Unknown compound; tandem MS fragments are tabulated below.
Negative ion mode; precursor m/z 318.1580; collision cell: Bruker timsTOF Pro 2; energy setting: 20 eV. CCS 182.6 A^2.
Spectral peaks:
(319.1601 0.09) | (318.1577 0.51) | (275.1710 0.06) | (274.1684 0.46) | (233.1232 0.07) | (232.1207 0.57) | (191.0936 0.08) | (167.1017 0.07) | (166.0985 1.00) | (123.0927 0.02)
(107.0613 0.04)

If [M-H]- is correct, the neutral compound is 318.1580 + 1.0073 = 319.1653 Da.
Candidate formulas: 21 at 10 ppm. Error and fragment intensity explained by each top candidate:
C13H26N3O4P -2.6 ppm, 91%
C15H21N5O3 +2.6 ppm, 91%
C14H26ClN3O3 -3.1 ppm, 85%
C9H22N9O2P +5.9 ppm, 91%
C14H25NO7 +6.8 ppm, 85%
Rather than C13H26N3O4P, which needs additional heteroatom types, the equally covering C15H21N5O3 is selected (+2.6 ppm, RDBE 8).
Observed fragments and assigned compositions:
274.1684 C14H20N5O-, loss of carbon dioxide (CO2)
232.1207 C11H14N5O-, loss of C4H6O2
166.0985 C8H12N3O-, loss of C7H8N2O2
107.0613 C6H7N2-, loss of C9H13N3O3
Which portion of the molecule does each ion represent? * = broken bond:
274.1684 *C(C)(C)n1ccc(NC(=O)c2cc(C(C)(C)C)n[nH]2)n1
232.1207 *n1ccc(NC(=O)c2cc(C(C)(C)C)n[nH]2)n1
166.0985 *NC(=O)c1cc(C(C)(C)C)n[nH]1
Verdict: CC(C)(C)c1cc(C(=O)Nc2ccn(C(C)(C)C(=O)O)n2)[nH]n1 (formula C15H21N5O3).
